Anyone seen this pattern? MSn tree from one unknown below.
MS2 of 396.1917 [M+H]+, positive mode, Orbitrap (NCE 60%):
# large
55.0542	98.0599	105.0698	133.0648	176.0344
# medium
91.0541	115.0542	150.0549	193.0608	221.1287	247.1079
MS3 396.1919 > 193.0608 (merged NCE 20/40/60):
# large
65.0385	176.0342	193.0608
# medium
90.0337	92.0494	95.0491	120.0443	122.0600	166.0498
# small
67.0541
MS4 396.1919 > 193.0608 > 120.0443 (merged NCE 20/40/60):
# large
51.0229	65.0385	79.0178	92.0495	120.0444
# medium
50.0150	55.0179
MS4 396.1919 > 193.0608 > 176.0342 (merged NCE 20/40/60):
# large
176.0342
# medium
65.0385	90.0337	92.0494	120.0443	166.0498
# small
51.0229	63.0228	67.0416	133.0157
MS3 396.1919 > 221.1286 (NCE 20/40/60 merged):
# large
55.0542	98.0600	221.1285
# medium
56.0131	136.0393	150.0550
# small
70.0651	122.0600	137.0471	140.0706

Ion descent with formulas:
C22H26N3O4+ -(C13H17NO)-> C9H9N2O3+ -(C2H3NO2)-> C7H6NO+
C22H26N3O4+ -(C13H17NO)-> C9H9N2O3+ -(H3N)-> C9H6NO3+
C22H26N3O4+ -(C10H9NO2)-> C12H17N2O2+
Deduce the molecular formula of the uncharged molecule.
C22H25N3O4
What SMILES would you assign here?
COc1ccc(C(=O)N2CCCC2)cc1NC(=O)NC1c2ccccc2CC1O
